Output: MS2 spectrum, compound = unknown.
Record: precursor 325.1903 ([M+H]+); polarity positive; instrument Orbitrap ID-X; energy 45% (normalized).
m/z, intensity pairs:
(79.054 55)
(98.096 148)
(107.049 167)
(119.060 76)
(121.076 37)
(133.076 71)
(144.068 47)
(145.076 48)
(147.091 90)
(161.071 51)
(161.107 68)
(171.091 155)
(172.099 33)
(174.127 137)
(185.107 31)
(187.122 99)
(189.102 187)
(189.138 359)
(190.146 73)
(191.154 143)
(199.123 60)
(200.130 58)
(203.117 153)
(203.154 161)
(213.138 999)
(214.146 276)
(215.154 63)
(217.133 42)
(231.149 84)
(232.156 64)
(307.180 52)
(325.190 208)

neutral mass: 324.1838
precursor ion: C20H25N2O2+
fragments: 214.146 C14H18N2+; 213.138 C14H17N2+; 203.154 C13H19N2+; 203.117 C12H15N2O+; 189.138 C12H17N2+; 189.102 C11H13N2O+; 171.091 C11H11N2+; 107.049 C7H7O+
formula: C20H24N2O2
rdbe: 10
groups: amide, aniline nitrogen, benzene ring, piperidine
smiles: c1ccc(NC(=O)COc2ccccc2)c(N2CCC(C)CC2)c1
name: N-[2-(4-methylpiperidin-1-yl)phenyl]-2-phenoxyacetamide
